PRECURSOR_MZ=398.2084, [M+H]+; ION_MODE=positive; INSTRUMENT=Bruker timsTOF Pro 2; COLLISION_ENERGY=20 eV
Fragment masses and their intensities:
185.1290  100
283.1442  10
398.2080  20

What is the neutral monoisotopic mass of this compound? 397.2002
Determine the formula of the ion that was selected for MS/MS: C22H28N3O4+
Annotate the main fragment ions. 283.1442 C17H19N2O2+; 185.1290 C9H17N2O2+
Write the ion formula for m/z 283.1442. C17H19N2O2+
Name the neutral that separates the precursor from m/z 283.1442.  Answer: C5H9NO2
Formula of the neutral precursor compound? C22H27N3O4
What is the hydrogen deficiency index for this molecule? 11
Groups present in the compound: amide, tertiary amine, benzene ring, morpholine
Report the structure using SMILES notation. CC(C(=O)Nc1ccc(Oc2ccccc2)cc1)N(C)CC(=O)N1CCOCC1
